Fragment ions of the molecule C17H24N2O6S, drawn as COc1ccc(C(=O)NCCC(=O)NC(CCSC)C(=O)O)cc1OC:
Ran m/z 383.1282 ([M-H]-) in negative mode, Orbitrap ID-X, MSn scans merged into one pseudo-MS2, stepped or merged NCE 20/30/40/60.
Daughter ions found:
{"masses": [40.0190, 41.9982, 46.9958, 69.0343, 83.0499, 96.0451, 98.0244, 107.0135, 110.0608, 124.0399, 148.0429, 154.0504, 158.0638, 180.0657, 202.0534, 383.1266],
 "heights": [3, 100, 94, 13, 3, 39, 9, 4, 11, 3, 10, 31, 7, 11, 31, 6],
 "ion": ["C2H2N-", "CNO-", "CH3S-", "C4H5O-", "", "C5H6NO-", "C4H4NO2-", "", "C6H8NO-", "C6H6NO2-", "C5H10NO2S-", "C7H8NO3-", "C7H12NOS-", "C9H10NO3-", "C8H12NO3S-", "C17H23N2O6S-"]}
